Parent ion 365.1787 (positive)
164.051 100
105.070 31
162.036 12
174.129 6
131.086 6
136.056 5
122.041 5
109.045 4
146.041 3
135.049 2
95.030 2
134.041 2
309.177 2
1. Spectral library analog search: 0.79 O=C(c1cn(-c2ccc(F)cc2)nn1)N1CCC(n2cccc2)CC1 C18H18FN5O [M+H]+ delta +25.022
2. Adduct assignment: [M+H]+
3. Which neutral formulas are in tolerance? C21H21FN4O (+4.1 ppm), C13H22F6N4O (+4.5 ppm), C21H29FS2 (+5.4 ppm), C10H27ClF2N8S (-6.0 ppm), C12H27ClF2N4O4 (+7.0 ppm); 63 CHNOPSFCl formulas within 10 ppm
4. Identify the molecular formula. C21H21FN4O
5. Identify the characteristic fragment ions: 109.045 = fluorobenzyl
6. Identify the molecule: 1-[1-(4-fluorophenyl)-1H-1,2,3-triazole-4-carbonyl]-4-(2-methylphenyl)piperidine
7. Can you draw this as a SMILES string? Cc1ccccc1C1CCN(C(=O)c2cn(-c3ccc(F)cc3)nn2)CC1
8. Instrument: Bruker timsTOF Pro 2
9. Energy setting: 40 eV
